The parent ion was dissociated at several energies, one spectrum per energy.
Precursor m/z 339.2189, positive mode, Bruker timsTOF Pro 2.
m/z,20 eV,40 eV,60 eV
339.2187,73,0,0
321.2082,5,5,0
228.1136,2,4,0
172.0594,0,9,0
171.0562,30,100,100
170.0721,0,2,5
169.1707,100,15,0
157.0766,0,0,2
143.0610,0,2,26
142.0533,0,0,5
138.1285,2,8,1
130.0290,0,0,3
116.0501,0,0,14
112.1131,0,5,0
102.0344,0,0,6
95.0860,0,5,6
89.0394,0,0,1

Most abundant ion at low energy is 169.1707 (C10H21N2+); at high energy it is 171.0562 (C10H7N2O+).
Adduct: [M+H]+
Formula: C20H26N4O
Smiles: CN1CCN(C(=O)c2ccccc2-c2ncc[nH]2)CC12CCCCC2
